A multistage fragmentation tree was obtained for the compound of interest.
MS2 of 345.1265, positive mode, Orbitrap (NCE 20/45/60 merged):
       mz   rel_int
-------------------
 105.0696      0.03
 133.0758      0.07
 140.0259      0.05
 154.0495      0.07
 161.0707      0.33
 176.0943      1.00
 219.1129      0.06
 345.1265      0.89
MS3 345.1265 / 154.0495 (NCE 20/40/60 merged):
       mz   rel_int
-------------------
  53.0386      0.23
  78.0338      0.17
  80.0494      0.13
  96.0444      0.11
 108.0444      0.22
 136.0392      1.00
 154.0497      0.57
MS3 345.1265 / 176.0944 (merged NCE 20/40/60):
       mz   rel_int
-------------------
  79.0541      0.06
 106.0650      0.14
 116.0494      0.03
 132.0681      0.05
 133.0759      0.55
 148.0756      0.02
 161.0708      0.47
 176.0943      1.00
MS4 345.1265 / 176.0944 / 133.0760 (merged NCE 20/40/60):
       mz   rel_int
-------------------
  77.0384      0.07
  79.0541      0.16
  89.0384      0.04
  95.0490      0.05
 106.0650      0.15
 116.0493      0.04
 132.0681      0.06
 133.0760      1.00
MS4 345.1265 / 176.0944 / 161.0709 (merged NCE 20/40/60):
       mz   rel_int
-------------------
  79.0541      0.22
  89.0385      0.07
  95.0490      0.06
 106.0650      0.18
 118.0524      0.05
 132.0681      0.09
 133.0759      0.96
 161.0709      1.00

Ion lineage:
C18H21N2O3S+, minus C8H9O2S gives C10H12N2O+, minus C2H3O gives C8H9N2+
C18H21N2O3S+, minus C8H9O2S gives C10H12N2O+, minus CH3 gives C9H9N2O+
Name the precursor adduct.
[M+H]+
Molecular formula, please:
C18H20N2O3S
Annotation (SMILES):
Cc1cccc(CS(=O)(=O)Nc2ccc3c(c2)CCC(=O)N3C)c1
